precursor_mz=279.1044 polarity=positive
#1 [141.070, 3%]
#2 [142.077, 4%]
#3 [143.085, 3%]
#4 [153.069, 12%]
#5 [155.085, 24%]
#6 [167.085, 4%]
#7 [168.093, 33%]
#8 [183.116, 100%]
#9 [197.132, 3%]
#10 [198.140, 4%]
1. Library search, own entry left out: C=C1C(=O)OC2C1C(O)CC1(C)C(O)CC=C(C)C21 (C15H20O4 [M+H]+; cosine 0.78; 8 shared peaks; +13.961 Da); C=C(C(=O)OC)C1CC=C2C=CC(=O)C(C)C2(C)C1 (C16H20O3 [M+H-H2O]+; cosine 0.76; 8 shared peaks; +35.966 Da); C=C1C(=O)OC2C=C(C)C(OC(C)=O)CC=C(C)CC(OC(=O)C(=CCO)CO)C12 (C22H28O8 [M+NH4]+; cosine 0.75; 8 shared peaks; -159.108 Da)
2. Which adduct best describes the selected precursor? [M+H]+
3. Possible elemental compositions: C15H18O3S (-1.9 ppm), C10H18F4O2S (+2.7 ppm), C8H18N6OS2 (-4.4 ppm); 12 CHNOPSFCl formulas within 5 ppm
4. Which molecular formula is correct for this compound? C15H18O3S
5. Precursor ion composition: C15H19O3S+
6. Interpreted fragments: 183.116 C14H15+; 155.085 C12H11+; 153.069 C12H9+
7. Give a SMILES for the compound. Cc1cc(S(=O)(=O)O)c2c(C)ccc(C(C)C)cc1-2
8. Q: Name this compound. Gualenic acid
9. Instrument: Orbitrap ID-X
10. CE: NCE 60%
